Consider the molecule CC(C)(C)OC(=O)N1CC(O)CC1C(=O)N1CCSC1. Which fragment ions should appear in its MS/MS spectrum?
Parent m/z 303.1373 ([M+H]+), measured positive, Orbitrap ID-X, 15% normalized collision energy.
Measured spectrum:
STRONG [30-100%] | 203.0849 [C8H15N2O2S+]
MEDIUM [5-30%] | 86.0600 [C4H8NO+] 247.0749 [C9H15N2O4S+]
